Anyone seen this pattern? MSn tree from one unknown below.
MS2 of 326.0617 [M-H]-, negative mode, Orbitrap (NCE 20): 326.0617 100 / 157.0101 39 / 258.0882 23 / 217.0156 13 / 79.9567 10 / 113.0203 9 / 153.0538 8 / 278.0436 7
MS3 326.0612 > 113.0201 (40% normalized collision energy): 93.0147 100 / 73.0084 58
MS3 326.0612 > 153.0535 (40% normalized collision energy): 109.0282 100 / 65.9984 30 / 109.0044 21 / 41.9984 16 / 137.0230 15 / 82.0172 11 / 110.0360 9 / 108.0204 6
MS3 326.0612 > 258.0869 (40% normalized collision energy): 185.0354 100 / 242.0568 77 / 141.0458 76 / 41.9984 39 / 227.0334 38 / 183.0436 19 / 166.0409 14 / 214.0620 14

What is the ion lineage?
C13H13FN3O4S- -(C7H6FO2S)-> C6H7N3O2-
Which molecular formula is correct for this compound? C13H14FN3O4S
Canonical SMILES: O(C)c1ncc(NS(=O)(=O)Cc2ccccc2F)c(OC)n1
